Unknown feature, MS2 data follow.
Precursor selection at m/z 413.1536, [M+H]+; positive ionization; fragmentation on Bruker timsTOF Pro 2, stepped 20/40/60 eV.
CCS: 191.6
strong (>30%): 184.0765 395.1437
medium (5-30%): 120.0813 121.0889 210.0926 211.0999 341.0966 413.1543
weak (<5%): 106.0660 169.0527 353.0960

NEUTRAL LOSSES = H2O (water) to 395.1437
FORMULA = C22H24N2O4S
GROUPS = amide; alcohol; sulfonamide; benzene ring; pyrrolidine
SMILES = c1c(C(=O)N(C)c2ccccc2)cccc1S(=O)(=O)N1CC2CC3CC2C1C3O
